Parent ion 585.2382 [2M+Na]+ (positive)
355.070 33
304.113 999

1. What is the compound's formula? C12H18F3NO3
2. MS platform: Bruker timsTOF Pro 2
3. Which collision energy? 20 eV
4. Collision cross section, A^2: 221.4
